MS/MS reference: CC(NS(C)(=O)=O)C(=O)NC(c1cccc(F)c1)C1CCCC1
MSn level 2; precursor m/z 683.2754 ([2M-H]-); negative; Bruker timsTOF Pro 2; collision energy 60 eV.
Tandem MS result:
strong (>30%): 263.157 [C15H20FN2O-]
medium (5-30%): 78.986 [CH3O2S-] 194.086
